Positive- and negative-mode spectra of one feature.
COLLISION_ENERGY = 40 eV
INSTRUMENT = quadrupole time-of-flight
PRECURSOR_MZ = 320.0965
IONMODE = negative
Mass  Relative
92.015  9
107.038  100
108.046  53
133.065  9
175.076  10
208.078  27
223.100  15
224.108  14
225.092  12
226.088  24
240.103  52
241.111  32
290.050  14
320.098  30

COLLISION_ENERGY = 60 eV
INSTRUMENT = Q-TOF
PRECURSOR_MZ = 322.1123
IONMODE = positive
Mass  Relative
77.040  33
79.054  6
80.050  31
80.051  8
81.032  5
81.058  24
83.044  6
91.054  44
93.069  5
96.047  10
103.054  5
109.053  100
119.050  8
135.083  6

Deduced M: 321.1038 from 320.0965 as [M-H]-, 321.1050 from 322.1123 as [M+H]+.
{"formula": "C16H19NO4S", "fragments": "from the [M+H]+ precursor, 109.053 C6H7NO+, 91.054 C7H7+, 81.058 C5H7N+, 80.050 C5H6N+, 79.054 C6H7+", "smiles": "O=S(=O)(Nc1cccc(O)c1)c1cc(C(C)C)ccc1OC"}
